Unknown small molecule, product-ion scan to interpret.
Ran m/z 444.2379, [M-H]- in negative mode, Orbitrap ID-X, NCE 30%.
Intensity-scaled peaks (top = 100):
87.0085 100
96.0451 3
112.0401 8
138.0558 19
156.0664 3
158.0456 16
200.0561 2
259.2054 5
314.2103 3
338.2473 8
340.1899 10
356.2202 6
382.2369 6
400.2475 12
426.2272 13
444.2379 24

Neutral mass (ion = [M-H]-): 444.2379 + 1.0073 = 445.2452 Da.
Considering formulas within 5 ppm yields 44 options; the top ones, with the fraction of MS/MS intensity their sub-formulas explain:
C19H36N5O5P -0.5 ppm, 100%
C18H32FN7O5 +0.6 ppm, 100%
C20H36ClN5O4 -0.9 ppm, 100%
C25H35NO6 -2.8 ppm, 100%
C18H35N7O4S -4.4 ppm, 97%
Coverage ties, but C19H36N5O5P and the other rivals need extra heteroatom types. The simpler C25H35NO6 is right (-2.8 ppm; RDBE 9).
Top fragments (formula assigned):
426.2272 C25H32NO5-, loss of water (H2O)
400.2475 C24H34NO4-, loss of carbon dioxide (CO2)
158.0456 C6H8NO4-, loss of C19H26O2
138.0558 C7H8NO2-, loss of C18H26O4
87.0085 C3H3O3-, loss of C22H31NO3
For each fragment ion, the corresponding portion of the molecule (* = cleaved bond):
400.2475 *C(C)(O)CC1NC(=O)C(=C(O)C2C(C(C)=CC)C=CC3CC(C)CC(C)C32)C1=O
87.0085 *C(C)(O)C(=O)O
Identify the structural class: Sesquiterpenoids
Formula C25H35NO6 - structure CC=C(C)C1C=CC2CC(C)CC(C)C2C1C(O)=C1C(=O)NC(CC(C)(O)C(=O)O)C1=O.
